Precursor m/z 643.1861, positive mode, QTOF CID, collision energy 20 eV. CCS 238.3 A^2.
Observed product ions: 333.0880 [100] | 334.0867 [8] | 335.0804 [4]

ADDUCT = [2M+Na]+
NEUTRAL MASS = 310.0987
FORMULA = C14H18N2O4S
FRAGMENTS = 333.0880 C14H18N2NaO4S+
